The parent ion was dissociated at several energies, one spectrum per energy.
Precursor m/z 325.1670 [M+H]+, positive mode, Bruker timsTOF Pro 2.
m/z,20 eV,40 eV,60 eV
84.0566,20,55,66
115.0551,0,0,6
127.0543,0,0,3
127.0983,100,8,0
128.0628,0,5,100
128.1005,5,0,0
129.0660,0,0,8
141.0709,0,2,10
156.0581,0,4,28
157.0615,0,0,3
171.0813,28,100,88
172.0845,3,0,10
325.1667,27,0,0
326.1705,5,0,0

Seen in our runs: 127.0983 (C5H11N4+) tops the low-energy scan, 128.0628 (C10H8+) tops the high-energy scan.
formula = C18H20N4O2
smiles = COc1ccc2cccc(CC(=O)N(C)Cc3ncnn3C)c2c1
